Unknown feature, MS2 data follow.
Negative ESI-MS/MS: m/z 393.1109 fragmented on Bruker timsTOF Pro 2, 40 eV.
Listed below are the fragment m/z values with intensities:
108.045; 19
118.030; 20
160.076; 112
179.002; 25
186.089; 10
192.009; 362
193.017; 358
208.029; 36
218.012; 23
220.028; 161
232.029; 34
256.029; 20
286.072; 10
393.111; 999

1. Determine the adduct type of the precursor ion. [M-H]-
2. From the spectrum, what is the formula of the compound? C21H19ClN4O2
3. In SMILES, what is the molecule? O=c1[nH]c(CN2CCC(c3nc4ccccc4o3)CC2)nc2ccc(Cl)cc12
